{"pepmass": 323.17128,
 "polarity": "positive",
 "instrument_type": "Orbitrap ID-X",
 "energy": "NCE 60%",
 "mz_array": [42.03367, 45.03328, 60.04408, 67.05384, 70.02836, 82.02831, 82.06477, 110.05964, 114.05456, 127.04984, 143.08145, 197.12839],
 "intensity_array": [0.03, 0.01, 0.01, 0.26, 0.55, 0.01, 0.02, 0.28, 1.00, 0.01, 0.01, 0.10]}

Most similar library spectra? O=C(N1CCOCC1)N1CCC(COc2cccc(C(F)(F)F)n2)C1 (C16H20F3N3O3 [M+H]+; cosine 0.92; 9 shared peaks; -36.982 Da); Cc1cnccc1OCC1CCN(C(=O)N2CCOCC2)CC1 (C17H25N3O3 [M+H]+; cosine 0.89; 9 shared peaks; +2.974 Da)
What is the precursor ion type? [M+H]+
Based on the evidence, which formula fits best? C15H22N4O4
Top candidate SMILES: COc1cncc(OC2CCCN(C(=O)N3CCOCC3)C2)n1
